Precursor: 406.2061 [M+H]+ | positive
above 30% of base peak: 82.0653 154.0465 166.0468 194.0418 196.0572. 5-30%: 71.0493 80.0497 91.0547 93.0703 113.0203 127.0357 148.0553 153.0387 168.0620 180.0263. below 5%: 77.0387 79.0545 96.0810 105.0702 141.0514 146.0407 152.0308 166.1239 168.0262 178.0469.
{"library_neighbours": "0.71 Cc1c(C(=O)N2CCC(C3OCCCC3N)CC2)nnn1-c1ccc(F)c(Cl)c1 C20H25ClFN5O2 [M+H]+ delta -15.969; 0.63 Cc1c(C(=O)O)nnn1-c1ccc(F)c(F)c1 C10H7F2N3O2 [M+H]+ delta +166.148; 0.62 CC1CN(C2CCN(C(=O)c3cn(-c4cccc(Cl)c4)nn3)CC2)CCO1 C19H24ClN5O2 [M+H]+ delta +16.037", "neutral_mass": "405.1976", "candidate_formulas": "C18H30F2N3O3P (-1.1 ppm), C20H28FN5OS (-2.6 ppm), C20H25F2N5O2 (+2.9 ppm), C18H35Cl2F2NO2 (-6.1 ppm); 86 CHNOPSFCl formulas within 10 ppm", "formula": "C20H25F2N5O2", "fragments": "113.0203 C6H3F2+; 91.0547 C7H7+; 82.0653 C5H8N+", "diagnostic_ions": "77.0387 = phenyl", "smiles": "Cc1c(C(=O)N2CCC(C3OCCCC3N)CC2)nnn1-c1ccc(F)c(F)c1", "name": "2-{1-[1-(3,4-difluorophenyl)-5-methyl-1H-1,2,3-triazole-4-carbonyl]piperidin-4-yl}oxan-3-amine", "instrument": "Bruker timsTOF Pro 2", "collision_energy": "60 eV", "ccs": "198.5"}
